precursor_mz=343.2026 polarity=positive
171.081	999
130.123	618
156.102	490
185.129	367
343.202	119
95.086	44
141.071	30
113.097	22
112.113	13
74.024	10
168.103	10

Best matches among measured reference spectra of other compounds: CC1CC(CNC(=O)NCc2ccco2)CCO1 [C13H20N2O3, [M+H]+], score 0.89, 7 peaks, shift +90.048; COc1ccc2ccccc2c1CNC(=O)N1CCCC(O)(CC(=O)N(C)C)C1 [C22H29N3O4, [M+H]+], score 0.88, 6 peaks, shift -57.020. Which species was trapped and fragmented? [M+H]+. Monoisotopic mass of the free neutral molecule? 342.1943. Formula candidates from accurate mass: C20H26N2O3 (+2.9 ppm), C18H28F2N2S (+3.5 ppm), C16H32ClFO4 (-5.8 ppm); 39 CHNOPSFCl formulas within 10 ppm. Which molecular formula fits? C20H26N2O3. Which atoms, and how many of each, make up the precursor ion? C20H27N2O3+. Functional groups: methoxy; urea; benzene ring. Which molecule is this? 3-[(2-methoxynaphthalen-1-yl)methyl]-1-[(6-methyloxan-2-yl)methyl]urea. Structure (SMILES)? COc1ccc2ccccc2c1CNC(=O)NCC1CCCC(C)O1. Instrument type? Bruker timsTOF Pro 2. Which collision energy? 20 eV. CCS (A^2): 182.0.
